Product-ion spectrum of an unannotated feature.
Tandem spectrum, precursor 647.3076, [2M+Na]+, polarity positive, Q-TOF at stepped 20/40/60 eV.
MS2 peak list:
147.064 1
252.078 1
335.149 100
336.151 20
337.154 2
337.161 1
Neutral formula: C17H20N4O2. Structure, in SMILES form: CC1(C)CC(C(=O)Nc2nncn2C2CC2)c2ccccc2O1.
